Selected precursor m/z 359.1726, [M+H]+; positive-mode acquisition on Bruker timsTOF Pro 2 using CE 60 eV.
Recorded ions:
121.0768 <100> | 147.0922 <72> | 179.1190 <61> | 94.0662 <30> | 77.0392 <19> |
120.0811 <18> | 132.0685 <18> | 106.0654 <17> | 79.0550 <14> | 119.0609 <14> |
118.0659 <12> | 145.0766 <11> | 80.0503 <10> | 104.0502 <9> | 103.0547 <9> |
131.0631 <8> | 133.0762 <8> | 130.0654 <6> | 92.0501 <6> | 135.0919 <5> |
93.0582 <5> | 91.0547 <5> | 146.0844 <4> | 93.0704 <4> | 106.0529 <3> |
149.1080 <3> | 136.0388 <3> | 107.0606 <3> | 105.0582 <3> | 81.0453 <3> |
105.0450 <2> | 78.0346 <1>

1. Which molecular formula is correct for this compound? C18H22N4O4
2. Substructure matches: carboxylic acid; amide; methoxy; pyridine; pyrazole
3. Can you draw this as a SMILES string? COCCn1cc2c(n1)C(NC(=O)c1ccc(C(=O)O)c(C)n1)CCC2
4. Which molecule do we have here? 6-{[2-(2-methoxyethyl)-4,5,6,7-tetrahydro-2H-indazol-7-yl]carbamoyl}-2-methylpyridine-3-carboxylic acid
